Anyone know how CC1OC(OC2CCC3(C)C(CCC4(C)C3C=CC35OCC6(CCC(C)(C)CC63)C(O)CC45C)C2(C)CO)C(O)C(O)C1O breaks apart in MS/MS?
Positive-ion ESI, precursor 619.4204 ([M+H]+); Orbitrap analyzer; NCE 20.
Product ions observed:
LESS ABUNDANT, 5 to 30%:
75.0437 [C3H7O2+]	187.1475 [C14H19+]	201.1640 [C15H21+]	205.1589 [C14H21O+]	215.1792 [C16H23+]	233.1894 [C16H25O+]	379.3016	389.3194 [C29H41+]	397.3093 [C27H41O2+]	425.3418 [C29H45O2+]
ABUNDANT, over 30%:
407.3315 [C29H43O+]	419.3306 [C30H43O+]	437.3415 [C30H45O2+]	455.3519 [C30H47O3+]
